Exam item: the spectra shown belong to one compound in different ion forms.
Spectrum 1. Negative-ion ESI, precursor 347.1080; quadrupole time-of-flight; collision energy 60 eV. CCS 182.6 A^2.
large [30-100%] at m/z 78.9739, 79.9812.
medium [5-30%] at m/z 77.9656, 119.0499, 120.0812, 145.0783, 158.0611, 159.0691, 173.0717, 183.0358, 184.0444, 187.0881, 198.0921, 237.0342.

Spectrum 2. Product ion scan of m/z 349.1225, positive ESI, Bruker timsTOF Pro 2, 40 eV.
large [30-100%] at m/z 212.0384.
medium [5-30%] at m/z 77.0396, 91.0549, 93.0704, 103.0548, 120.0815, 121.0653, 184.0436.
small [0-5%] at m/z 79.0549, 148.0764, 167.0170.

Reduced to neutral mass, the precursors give 348.1153 from 347.1080 as [M-H]-; 348.1152 from 349.1225 as [M+H]+.
{"formula": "C17H20N2O4S", "fragments": "from the [M-H]- precursor, 198.0921 C13H12NO-, 183.0358 C8H9NO2S-, 79.9812 H2NO2S-, 78.9739 HNO2S-, 77.9656 NO2S-", "smiles": "Cc1cc(S(N)(=O)=O)cc(C(=O)N2CCCC2c2ccco2)c1C"}
